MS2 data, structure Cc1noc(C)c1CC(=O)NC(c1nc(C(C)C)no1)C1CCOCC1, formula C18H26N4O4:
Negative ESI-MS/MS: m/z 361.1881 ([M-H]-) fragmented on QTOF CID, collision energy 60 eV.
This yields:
strong (>30%): 137.0353
medium (5-30%): 108.0448 110.0593 123.0322 124.0278 182.0690
weak (<5%): 67.0185 94.0298 125.0352
